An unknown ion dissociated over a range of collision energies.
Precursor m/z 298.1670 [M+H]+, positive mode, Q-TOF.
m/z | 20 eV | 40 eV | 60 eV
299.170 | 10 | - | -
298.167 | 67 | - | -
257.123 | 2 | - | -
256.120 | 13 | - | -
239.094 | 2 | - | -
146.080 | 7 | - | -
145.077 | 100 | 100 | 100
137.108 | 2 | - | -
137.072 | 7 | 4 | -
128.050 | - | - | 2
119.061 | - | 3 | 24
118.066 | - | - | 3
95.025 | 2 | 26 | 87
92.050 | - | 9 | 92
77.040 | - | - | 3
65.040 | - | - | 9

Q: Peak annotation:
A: 256.120 C13H14N5O+; 145.077 C9H9N2+; 119.061 C7H7N2+; 95.025 C4H3N2O+; 92.050 C6H6N+
Q: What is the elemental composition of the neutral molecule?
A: C16H19N5O
Q: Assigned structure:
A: CC(NC(=O)c1ccnn1C(C)C)c1nc2ccccc2[nH]1
